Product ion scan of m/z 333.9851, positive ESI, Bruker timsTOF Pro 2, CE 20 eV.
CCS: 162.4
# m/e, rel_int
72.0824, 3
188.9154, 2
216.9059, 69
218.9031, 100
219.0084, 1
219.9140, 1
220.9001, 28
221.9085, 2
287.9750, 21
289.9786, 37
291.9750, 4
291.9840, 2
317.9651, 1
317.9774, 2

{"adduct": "[M+H]+", "formula": "C12H13BrClNO3", "fragments": "287.9750 C11H12BrClNO+", "groups": "carboxylic acid, amide, benzene ring, aryl chloride, aryl bromide", "smiles": "CCCC(NC(=O)c1cc(Cl)ccc1Br)C(=O)O"}
